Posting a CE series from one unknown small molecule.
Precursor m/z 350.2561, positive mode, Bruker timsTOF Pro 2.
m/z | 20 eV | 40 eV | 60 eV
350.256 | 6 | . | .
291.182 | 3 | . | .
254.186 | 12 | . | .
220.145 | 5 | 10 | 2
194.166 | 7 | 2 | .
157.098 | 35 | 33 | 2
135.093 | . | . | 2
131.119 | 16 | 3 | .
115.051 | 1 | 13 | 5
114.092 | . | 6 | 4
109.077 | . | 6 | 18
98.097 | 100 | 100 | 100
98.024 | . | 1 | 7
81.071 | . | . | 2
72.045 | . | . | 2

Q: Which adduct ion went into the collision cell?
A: [M+H]+
Q: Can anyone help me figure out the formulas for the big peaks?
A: 254.186 C13H24N3O2+, 157.098 C7H13N2O2+, 131.119 C6H15N2O+, 115.051 C4H7N2O2+, 109.077 C6H9N2+, 98.097 C6H12N+
Q: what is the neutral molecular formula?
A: C18H31N5O2
Q: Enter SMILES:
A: N(CCC(=O)NC(C)C)C(=O)N1CCCCCC1c1c(C)n[nH]c1C
